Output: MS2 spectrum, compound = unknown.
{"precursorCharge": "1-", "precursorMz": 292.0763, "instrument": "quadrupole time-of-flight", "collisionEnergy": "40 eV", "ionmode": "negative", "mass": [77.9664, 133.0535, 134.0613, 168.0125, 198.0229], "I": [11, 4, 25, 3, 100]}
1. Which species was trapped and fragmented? [M-H]-
2. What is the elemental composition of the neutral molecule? C13H15N3O3S
3. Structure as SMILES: CC(NS(=O)(=O)c1cccc2c1OCC2)c1cc[nH]n1
